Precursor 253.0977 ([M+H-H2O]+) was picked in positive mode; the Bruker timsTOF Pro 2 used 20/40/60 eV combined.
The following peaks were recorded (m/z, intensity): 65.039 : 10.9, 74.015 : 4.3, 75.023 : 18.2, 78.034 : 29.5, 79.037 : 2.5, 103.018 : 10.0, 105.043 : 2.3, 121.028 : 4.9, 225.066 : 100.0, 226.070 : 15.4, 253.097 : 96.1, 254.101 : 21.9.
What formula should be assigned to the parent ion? C15H13N2O2+
Which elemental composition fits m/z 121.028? C7H5O2+
What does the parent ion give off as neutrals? C2H4 (ethylene) to 225.066
Formula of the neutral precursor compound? C15H14N2O3
Resolved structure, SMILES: CCOC(=O)c1ccc(NC(=O)c2ccccn2)cc1
